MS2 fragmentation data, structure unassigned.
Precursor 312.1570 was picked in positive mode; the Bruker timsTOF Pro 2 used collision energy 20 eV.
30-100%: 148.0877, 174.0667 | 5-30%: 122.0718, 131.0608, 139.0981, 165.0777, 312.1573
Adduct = [M+H]+
Precursor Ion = C15H18N7O+
Formula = C15H17N7O
Smiles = c1cnc(NCCNC(=O)NCc2cn3ccccc3n2)nc1
